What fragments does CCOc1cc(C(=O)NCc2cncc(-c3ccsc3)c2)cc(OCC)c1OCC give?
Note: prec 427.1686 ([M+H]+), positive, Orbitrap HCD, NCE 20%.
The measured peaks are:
peak | Product m/z | height
1 | 234.0927 | 8
2 | 237.1116 | 2
3 | 427.1679 | 100
